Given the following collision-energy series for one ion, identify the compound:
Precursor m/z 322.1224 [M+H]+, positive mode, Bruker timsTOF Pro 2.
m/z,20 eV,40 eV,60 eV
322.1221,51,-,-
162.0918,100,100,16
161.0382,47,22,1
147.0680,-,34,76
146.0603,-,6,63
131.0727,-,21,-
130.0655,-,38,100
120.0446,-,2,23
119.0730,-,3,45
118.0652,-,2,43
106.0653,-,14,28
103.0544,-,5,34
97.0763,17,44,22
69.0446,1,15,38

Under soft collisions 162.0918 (C10H12NO+) leads; under hard collisions 130.0655 (C9H8N+) leads.
fragments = 162.0918 C10H12NO+, 161.0382 C5H9N2O2S+, 147.0680 C9H9NO+, 146.0603 C9H8NO+, 131.0727 C9H9N+, 130.0655 C9H8N+, 120.0446 C7H6NO+, 119.0730 C8H9N+
formula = C15H19N3O3S
smiles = O=S(=O)(c1cncn1CC)N1CCCc2cccc(OC)c21
